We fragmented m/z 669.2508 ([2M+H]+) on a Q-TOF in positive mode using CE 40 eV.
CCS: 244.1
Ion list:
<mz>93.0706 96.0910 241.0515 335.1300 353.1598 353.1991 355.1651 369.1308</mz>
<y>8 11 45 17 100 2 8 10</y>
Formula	C14H18N6O2S
Fragments	93.0706 C7H9+
Smiles	Cc1nn2c(SCC(=O)NC(C3CC3)C3CC3)nnc2nc1O
